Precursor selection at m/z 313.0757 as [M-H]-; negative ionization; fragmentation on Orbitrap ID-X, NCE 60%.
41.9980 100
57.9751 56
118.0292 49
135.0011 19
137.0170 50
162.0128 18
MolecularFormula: C15H14N4O2S. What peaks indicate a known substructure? 41.9980 = cyanate. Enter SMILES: COc1cccc(C=NNC(=O)c2c(C)nc3sccn23)c1.
